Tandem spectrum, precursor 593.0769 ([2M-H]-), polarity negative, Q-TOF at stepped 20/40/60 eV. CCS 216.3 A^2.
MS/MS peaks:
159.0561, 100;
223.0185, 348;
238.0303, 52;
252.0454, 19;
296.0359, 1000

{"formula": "C11H11N3O5S", "smiles": "O=C(O)CNS(=O)(=O)c1cnc2onc(C3CC3)c2c1"}
